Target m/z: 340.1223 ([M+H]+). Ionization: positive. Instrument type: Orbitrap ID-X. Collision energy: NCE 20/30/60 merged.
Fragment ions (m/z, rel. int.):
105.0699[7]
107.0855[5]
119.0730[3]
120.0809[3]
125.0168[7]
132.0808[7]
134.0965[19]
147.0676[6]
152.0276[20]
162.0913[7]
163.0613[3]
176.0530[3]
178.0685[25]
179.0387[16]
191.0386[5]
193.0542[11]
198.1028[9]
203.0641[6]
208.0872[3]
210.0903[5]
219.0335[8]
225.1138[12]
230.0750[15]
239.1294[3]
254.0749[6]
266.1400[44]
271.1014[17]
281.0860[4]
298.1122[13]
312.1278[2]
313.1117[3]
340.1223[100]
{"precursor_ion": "C17H18N5OS+", "formula": "C17H17N5OS", "rdbe": "12", "smiles": "Cc1ccc(C)c(NC(=O)CSc2ncnc3nc(C)ncc23)c1"}
